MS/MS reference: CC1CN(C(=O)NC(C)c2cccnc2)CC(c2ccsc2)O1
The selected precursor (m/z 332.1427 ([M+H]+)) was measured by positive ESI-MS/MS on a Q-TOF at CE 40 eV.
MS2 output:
97.0112 3 C5H5S+
106.0528 4 C6H6N2+
106.0654 11 C7H8N+
111.0269 4 C6H7S+
134.0481 7 C7H6N2O+
149.0714 100 C8H9N2O+
166.0693 7 C9H12NS+
184.0799 3 C9H14NOS+
CCS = 180.3
